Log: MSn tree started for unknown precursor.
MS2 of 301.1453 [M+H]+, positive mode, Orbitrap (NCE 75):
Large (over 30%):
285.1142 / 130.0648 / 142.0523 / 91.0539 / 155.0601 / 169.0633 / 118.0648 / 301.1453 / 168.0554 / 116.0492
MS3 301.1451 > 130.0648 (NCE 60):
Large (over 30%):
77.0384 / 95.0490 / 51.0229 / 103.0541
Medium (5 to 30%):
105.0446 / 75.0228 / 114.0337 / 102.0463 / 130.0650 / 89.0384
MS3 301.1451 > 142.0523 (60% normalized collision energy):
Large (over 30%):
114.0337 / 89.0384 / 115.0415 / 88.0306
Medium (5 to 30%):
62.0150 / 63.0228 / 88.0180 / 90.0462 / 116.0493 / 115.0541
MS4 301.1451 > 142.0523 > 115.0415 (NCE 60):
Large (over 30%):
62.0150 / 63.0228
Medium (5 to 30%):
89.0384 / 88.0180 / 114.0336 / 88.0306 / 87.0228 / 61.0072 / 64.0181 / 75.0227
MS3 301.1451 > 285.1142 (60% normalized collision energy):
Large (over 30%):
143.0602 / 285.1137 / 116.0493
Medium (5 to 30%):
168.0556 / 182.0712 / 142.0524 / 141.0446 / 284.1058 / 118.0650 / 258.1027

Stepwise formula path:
C19H17N4+ -(CH4)-> C18H13N4+
FORMULA	C19H16N4
SMILES	Cc1ccc(-n2c(C)nc3ncnc(-c4ccccc4)c32)cc1
